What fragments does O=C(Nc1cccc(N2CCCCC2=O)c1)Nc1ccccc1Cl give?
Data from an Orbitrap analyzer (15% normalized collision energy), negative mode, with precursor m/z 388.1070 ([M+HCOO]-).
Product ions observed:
mz <- c(126.011, 189.102, 215.081, 342.100)
intensity <- c(100, 7, 2, 32)
ann <- c(NA, NA, NA, "C18H17ClN3O2-")
